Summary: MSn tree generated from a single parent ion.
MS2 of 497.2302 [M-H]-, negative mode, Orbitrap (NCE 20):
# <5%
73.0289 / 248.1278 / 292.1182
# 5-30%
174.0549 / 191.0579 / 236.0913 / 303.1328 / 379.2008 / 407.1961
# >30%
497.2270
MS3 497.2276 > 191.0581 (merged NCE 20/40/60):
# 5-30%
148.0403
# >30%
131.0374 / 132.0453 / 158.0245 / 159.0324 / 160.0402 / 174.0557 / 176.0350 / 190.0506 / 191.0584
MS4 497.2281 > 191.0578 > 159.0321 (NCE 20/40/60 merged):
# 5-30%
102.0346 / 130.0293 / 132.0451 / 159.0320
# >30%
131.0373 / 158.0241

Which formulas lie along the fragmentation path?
C27H33N2O7- -(C17H24NO4)-> C10H9NO3- -(CH4O)-> C9H5NO2-
Formula: C27H34N2O7. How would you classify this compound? Carboxylic acids and derivatives / Amino acids, peptides, and analogues. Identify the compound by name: Moexipril. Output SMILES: CCOC(=O)C(CCc1ccccc1)NC(C)C(=O)N1Cc2cc(OC)c(OC)cc2CC1C(=O)O.
